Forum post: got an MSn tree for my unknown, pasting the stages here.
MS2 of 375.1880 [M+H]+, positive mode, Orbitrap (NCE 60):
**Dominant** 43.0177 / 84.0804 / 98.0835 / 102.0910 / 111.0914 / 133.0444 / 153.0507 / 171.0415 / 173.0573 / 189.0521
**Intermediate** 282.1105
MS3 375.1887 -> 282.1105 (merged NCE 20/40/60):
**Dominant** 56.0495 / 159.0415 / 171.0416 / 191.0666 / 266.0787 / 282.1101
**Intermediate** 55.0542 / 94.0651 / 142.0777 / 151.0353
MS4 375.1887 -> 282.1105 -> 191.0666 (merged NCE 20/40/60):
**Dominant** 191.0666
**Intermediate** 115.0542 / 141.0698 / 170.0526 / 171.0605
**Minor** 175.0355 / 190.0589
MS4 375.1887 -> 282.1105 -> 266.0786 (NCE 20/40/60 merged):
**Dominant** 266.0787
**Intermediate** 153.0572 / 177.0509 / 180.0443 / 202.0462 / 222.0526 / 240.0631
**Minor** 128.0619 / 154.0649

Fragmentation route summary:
C18H26F3N2O3+ -(C3H11NO2)-> C15H15F3NO+ -(CH4)-> C14H11F3NO+
1. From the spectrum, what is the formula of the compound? C18H25F3N2O3
2. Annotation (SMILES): CC(O)CN1CCN(C(=O)C(C)(O)c2ccccc2C(F)(F)F)CC1C
